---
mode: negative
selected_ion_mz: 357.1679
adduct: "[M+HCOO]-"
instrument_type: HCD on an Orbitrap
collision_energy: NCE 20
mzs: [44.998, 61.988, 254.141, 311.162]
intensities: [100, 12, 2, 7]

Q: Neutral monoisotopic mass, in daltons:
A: 312.1699
Q: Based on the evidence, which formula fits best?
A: C16H20N6O
Q: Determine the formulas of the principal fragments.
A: 311.162 C16H19N6O-
